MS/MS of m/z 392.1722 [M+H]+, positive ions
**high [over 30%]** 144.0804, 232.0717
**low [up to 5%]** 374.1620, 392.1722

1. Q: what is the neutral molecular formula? C21H21N5O3
2. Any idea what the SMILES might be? Cc1cc(C(=O)NCCc2c[nH]c3ccccc23)c2c(=O)n(C)c(=O)n(C)c2n1
3. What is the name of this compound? N-[2-(1H-INDOL-3-YL)ETHYL]-1,3,7-TRIMETHYL-2,4-DIOXO-1H,2H,3H,4H-PYRIDO[2,3-D]PYRIMIDINE-5-CARBOXAMIDE
4. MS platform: Orbitrap ID-X
5. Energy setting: NCE 30
